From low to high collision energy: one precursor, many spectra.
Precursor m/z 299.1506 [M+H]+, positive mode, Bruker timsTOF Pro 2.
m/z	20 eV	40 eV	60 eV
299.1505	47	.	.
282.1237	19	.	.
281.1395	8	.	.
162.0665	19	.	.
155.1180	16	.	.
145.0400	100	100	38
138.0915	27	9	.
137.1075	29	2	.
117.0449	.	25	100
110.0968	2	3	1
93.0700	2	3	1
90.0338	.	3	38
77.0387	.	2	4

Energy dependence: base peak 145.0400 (C8H5N2O+) at low CE -> 117.0449 (C7H5N2+) at high CE.
1. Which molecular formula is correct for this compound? C16H18N4O2
2. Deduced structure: O=C1CCC(NC(=O)c2cc3cccnc3[nH]2)C(C2CC2)N1
